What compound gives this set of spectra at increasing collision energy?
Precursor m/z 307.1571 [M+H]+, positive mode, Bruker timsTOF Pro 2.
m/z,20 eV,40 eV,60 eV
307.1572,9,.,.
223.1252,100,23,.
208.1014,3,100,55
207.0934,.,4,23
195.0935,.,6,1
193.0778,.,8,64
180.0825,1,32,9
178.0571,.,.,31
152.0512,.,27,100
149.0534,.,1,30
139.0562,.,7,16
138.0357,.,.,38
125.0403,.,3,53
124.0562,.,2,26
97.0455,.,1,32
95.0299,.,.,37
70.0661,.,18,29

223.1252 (C12H16FN2O+) dominates at low energy and 152.0512 (C8H7FNO+) at high energy.
Question: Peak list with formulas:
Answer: 223.1252 C12H16FN2O+, 208.1014 C11H13FN2O+, 207.0934 C11H12FN2O+, 193.0778 C10H10FN2O+, 180.0825 C10H11FNO+, 152.0512 C8H7FNO+, 139.0562 C8H8FO+, 138.0357 C7H5FNO+
Question: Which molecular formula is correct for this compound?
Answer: C15H19FN4O2
Question: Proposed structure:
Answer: COc1cc(F)ccc1N1CCN(Cc2nnc(C)o2)CC1
